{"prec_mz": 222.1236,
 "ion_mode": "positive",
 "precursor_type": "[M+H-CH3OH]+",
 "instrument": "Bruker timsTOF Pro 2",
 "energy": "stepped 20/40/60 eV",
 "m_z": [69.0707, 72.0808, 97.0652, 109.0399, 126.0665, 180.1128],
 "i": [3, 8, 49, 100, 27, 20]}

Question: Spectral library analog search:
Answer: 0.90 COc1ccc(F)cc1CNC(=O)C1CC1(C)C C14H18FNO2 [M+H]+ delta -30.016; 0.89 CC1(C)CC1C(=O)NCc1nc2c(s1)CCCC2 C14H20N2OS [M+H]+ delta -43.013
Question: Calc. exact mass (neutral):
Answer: 253.1426
Question: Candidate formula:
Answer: C12H19N3O3
Question: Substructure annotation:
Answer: ester; amide; methoxy; pyrazole
Question: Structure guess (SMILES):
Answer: CCC(C)(CC(=O)OC)NC(=O)c1cc(C)n[nH]1
